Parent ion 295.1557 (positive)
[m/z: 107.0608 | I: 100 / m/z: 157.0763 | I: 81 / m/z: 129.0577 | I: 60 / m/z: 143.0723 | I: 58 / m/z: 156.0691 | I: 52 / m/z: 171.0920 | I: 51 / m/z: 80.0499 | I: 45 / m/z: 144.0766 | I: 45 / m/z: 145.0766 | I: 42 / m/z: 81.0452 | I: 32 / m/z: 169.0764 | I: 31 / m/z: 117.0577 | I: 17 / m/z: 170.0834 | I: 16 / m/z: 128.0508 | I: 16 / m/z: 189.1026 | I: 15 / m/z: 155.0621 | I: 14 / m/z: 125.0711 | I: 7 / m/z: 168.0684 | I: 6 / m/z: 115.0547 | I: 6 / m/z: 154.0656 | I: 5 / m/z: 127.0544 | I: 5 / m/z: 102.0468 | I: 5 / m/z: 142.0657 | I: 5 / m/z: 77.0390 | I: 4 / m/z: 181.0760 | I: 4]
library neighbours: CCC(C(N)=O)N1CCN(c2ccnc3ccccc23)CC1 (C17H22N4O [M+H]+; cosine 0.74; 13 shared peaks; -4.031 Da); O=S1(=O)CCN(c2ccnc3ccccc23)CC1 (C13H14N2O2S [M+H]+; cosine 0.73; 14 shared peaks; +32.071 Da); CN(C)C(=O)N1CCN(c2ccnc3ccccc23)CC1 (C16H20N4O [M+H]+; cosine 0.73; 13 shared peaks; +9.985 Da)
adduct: [M+H]+
neutral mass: 294.1481
formula: C17H18N4O
fragments: 171.0920 C11H11N2+; 157.0763 C10H9N2+; 156.0691 C10H8N2+; 129.0577 C9H7N+; 107.0608 C6H7N2+
smiles: c1ccc2c(N3CCOC(Cn4cccn4)C3)ccnc2c1
instrument: Bruker timsTOF Pro 2
collision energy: 60 eV
ccs: 166.6
